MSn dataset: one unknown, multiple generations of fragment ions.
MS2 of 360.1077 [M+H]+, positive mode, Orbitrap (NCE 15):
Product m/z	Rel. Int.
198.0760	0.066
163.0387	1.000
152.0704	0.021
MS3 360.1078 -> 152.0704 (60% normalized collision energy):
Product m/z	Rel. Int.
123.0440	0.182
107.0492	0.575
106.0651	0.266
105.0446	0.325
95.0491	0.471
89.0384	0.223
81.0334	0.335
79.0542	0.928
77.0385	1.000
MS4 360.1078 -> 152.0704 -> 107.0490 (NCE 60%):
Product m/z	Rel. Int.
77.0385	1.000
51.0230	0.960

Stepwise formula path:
C18H18NO7+ -(C10H8O5)-> C8H10NO2+ -(CH3NO)-> C7H7O+
- What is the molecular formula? C18H17NO7
- Which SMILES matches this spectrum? O=C(C=Cc1ccc(O)c(O)c1)NC(Cc1ccc(O)c(O)c1)C(=O)O
- Any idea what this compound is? trans-Clovamide
- Genus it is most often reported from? Trifolium
